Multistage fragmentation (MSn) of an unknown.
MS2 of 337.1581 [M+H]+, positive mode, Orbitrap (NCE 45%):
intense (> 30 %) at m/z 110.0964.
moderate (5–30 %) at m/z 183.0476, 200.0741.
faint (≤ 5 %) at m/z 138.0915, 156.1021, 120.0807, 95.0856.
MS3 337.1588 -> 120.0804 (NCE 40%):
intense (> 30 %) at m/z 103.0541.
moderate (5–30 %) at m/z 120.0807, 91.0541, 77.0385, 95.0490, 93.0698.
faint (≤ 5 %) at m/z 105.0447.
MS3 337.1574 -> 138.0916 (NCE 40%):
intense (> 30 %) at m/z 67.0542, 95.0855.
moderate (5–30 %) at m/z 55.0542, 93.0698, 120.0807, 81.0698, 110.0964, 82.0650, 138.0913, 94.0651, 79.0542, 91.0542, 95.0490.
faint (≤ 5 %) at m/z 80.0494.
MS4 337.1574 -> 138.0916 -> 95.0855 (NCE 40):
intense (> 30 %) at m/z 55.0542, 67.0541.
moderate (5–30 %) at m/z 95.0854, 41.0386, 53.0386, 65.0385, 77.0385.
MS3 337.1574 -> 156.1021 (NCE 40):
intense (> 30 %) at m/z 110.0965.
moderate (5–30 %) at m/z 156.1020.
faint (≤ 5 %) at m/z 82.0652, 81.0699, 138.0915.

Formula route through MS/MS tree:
C17H25N2O3S+ -(C9H15NO3S)-> C8H10N+
C17H25N2O3S+ -(C9H13NO2S)-> C8H12NO+ -(CHNO)-> C7H11+
Formula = C17H24N2O3S
Smiles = CS(=O)(=O)c1ccccc1CCNC(=O)C12CCCC1NCC2
